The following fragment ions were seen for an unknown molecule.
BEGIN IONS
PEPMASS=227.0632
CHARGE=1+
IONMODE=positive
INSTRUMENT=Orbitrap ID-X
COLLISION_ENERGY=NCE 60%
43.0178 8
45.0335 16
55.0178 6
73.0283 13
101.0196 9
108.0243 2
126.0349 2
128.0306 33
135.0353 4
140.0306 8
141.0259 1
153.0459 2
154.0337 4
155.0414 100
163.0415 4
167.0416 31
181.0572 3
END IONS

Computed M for [M+H]+: 227.0632 - 1.0073 = 226.0559
Candidates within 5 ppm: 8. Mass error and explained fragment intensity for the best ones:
C5H14N4O2S2 +0.5 ppm, 33%
C10H8F2N2O2 +2.4 ppm, 99%
C7H9F3N2O3 -2.7 ppm, 21%
C10H8F2N2O2 (+2.4 ppm, RDBE 7) gives the best fit to the product ions.
Major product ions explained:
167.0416 C8H5F2N2+, loss of acetic acid (C2H4O2)
155.0414 C7H5F2N2+, loss of C3H4O2
154.0337 C7H4F2N2+, loss of C3H5O2
73.0283 C3H5O2+, loss of C7H4F2N2
55.0178 C3H3O+, loss of C7H6F2N2O
45.0335 C2H5O+, loss of C8H4F2N2O
43.0178 C2H3O+, loss of C8H6F2N2O
Fragment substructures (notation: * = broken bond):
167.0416 *Cn1cnc2cc(F)c(F)cc21
155.0414 *n1cnc2cc(F)c(F)cc21
154.0337 *n1cnc2cc(F)c(F)cc21
73.0283 *CCC(=O)O
The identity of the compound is c12cc(F)c(F)cc1n(CCC(=O)O)cn2, formula C10H8F2N2O2.
